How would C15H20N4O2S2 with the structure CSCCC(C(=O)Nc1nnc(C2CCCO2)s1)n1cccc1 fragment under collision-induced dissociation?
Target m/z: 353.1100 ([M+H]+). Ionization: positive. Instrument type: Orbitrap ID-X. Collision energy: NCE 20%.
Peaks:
#	mz	rel. int.	Annotation
1	106.065	100	C7H8N+
2	154.068	90	C8H12NS+
3	353.110	44	C15H21N4O2S2+
4	172.054	17	C6H10N3OS+
5	305.107	8	C14H17N4O2S+
6	258.073	7	C10H16N3OS2+
7	61.011	2	C2H5S+
